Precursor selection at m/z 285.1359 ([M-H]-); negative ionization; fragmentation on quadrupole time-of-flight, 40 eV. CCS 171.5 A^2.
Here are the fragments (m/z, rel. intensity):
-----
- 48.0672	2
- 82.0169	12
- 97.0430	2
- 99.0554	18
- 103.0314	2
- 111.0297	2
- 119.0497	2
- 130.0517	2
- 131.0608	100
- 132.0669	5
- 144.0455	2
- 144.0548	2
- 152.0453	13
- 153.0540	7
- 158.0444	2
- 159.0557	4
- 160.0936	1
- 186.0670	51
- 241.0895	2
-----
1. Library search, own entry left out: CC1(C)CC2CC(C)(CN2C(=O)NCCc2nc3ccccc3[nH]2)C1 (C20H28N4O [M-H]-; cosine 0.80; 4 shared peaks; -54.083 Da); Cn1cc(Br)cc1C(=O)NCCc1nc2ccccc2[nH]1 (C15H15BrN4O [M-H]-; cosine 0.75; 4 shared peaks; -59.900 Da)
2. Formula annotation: C15H18N4O2
3. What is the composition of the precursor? C15H17N4O2-
4. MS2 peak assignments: 186.0670 C10H8N3O-; 152.0453 C6H6N3O2-; 82.0169 C3H2N2O-
5. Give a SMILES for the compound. CCNC(=O)Cc1nc(C2(c3ccncc3)CCC2)no1
